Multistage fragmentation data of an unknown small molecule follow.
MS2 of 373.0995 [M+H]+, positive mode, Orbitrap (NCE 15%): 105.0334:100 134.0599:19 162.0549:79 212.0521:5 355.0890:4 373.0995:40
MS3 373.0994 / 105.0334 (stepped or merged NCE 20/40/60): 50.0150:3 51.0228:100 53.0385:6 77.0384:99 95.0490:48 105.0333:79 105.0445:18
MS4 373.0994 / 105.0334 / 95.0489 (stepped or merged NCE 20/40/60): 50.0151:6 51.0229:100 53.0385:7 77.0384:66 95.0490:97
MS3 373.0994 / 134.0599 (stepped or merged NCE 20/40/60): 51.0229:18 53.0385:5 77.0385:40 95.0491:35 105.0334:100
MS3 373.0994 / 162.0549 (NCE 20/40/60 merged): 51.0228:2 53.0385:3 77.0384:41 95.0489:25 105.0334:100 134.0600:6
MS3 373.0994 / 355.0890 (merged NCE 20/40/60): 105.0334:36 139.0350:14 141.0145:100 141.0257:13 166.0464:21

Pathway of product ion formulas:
C19H15F2N2O4+, minus C12H10F2N2O3 gives C7H5O+
C19H15F2N2O4+, minus C11H7F2NO3 gives C8H8NO+
C19H15F2N2O4+, minus C10H7F2NO2 gives C9H8NO2+
C19H15F2N2O4+, minus H2O gives C19H13F2N2O3+
Which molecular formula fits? C19H14F2N2O4
Putative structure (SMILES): o1nc(COC(=O)CNC(=O)c2ccccc2)cc1-c1ccc(F)cc1F
